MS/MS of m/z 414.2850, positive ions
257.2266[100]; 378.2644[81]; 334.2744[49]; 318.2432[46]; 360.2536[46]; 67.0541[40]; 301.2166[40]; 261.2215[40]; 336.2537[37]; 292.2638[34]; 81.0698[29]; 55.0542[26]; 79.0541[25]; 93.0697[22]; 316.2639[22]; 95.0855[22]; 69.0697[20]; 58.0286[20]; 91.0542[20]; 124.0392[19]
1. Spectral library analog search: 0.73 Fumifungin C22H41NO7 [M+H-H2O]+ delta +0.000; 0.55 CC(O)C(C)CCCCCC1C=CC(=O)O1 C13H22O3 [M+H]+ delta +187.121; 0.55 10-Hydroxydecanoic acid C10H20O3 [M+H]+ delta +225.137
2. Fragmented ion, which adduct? [M+H-H2O]+
3. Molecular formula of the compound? C22H41NO7
4. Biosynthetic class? Fatty acids; Sphingolipids; Sphingoid bases
5. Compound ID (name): Sphingofungin D
6. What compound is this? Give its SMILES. C(CCCC)CC(O)CCCCCCC=CC(O)C(O)C(O)C(NC(C)=O)C(=O)O
7. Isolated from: Aspergillus fumigatus
8. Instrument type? Orbitrap ID-X, MSn scans merged into one pseudo-MS2
9. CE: merged NCE 15/20/40/60
